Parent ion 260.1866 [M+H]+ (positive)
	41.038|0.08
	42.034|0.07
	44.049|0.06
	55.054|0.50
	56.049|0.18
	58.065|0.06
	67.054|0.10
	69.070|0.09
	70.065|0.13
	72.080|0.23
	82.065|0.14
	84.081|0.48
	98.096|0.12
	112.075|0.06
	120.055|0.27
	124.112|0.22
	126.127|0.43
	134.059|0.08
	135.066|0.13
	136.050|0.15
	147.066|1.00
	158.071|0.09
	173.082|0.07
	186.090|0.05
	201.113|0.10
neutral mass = 259.1797
formula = C14H21N5
smiles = CCCN1CCC(CNc2nccc3[nH]cnc23)C1
name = N-[(1-propylpyrrolidin-3-yl)methyl]-3H-imidazo[4,5-c]pyridin-4-amine
instrument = Orbitrap ID-X
collision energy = NCE 60%
